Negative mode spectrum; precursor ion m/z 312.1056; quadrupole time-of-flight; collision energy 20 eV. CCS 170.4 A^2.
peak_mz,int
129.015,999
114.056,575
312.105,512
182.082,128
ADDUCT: [M-H]-
CANDIDATE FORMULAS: C15H17F2NO4 (+1.0 ppm), C10H15N7O5 (-1.9 ppm), C9H19N3O9 (+2.4 ppm), C10H17F6NO3 (+5.2 ppm); 41 CHNOPSFCl formulas within 10 ppm
FORMULA: C15H17F2NO4
PRECURSOR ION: C15H16F2NO4-
FRAGMENTS: 182.082 C9H12NO3-, 129.015 C6H3F2O-, 114.056 C5H8NO2-
SMILES: O=C(O)C1CCCN1C(=O)CCCOc1ccc(F)cc1F
